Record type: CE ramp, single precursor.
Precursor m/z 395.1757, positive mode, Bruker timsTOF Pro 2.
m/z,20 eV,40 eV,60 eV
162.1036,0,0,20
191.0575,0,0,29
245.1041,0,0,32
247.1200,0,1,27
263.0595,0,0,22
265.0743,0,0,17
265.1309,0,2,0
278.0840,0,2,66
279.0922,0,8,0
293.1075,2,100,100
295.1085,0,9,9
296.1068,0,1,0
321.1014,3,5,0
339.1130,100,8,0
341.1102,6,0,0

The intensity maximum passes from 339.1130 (C14H19N4O4S+) at low energy to 293.1075 (C13H17N4O2S+) at high energy.
- Ion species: [M+H]+
- Identify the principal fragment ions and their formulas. 339.1130 C14H19N4O4S+; 293.1075 C13H17N4O2S+; 265.0743 C11H13N4O2S+; 263.0595 C11H11N4O2S+; 247.1200 C12H15N4O2+; 245.1041 C12H13N4O2+; 191.0575 C8H7N4O2+
- Formula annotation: C18H26N4O4S
- What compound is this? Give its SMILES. Cn1c(=O)c2c(SCC(=O)OC(C)(C)C)nc(C(C)(C)C)nc2n(C)c1=O
